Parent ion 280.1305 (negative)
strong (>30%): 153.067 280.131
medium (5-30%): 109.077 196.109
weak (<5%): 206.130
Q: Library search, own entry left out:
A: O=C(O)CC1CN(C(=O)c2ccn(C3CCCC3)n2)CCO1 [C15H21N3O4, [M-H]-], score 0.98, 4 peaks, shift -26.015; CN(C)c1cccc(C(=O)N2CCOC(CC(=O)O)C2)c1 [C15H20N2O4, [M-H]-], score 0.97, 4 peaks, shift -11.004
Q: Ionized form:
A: [M-H]-
Q: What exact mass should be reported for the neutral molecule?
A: 281.1376
Q: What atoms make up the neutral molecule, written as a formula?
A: C13H19N3O4
Q: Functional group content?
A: carboxylic acid; amide; morpholine; pyrazole
Q: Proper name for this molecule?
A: 2-{4-[1-(propan-2-yl)-1H-pyrazole-3-carbonyl]morpholin-2-yl}acetic acid
Q: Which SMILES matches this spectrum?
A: CC(C)n1ccc(C(=O)N2CCOC(CC(=O)O)C2)n1
Q: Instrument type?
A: Bruker timsTOF Pro 2
Q: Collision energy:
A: 20 eV
Q: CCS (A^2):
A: 167.1
